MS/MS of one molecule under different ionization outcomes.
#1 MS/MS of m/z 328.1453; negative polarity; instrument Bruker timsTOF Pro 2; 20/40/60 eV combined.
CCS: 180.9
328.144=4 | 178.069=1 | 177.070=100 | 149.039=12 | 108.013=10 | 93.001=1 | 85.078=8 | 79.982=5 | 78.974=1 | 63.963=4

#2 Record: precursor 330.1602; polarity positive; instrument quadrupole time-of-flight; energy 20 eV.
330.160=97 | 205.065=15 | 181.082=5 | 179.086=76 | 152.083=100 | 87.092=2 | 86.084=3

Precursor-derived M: 329.1526 from 328.1453 as [M-H]-; 329.1529 from 330.1602 as [M+H]+.
formula	C13H23N5O3S
fragments	from the [M-H]- precursor, 177.070 C6H13N2O2S-, 149.039 C4H9N2O2S-, 108.013 C2H6NO2S-, 85.078 C4H9N2-, 79.982 H2NO2S-
smiles	CCc1nn(C)cc1NC(=O)N1CCN(S(=O)(=O)CC)CC1
name	4-(ethanesulfonyl)-N-(3-ethyl-1-methyl-1H-pyrazol-4-yl)piperazine-1-carboxamide
